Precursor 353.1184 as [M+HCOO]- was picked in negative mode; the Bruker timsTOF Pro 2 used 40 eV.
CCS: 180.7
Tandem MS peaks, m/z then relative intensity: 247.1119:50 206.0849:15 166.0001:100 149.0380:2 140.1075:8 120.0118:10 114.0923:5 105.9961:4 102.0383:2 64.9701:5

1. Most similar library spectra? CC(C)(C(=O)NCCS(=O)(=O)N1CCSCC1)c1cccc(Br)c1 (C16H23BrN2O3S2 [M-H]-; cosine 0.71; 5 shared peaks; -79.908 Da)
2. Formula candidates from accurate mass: C13H17FN6S (-5.7 ppm), C12H24N2O3S2 (-8.6 ppm), C10H18F2N6OS (-9.4 ppm); 40 CHNOPSFCl formulas within 10 ppm
3. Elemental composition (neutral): C12H24N2O3S2
4. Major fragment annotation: 247.1119 C10H19N2O3S-, 206.0849 C8H16NO3S-, 166.0001 C4H8NO2S2-
5. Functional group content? amide, sulfonamide, thioether
6. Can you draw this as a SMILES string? O=S(=O)(CCNC(=O)C(CC)CC)N1CCSCC1
